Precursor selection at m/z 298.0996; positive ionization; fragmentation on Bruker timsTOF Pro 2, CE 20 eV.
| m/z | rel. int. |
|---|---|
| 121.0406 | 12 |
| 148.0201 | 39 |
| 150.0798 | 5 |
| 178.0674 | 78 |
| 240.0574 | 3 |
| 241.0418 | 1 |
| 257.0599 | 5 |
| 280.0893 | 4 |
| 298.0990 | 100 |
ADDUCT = [M+H]+
FORMULA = C16H12FN3O2
FRAGMENTS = 280.0893 C16H11FN3O+, 257.0599 C13H8FN3O2+, 240.0574 C13H7FN3O+, 178.0674 C10H9FNO+, 148.0201 C8H3FNO+
NEUTRAL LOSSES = H2O (water) to 280.0893
SMILES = CC1CN(C(=O)c2cccc(F)c2C#N)c2cccnc2O1
NAME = 2-fluoro-6-{3-methyl-1H,2H,3H-pyrido[2,3-b][1,4]oxazine-1-carbonyl}benzonitrile
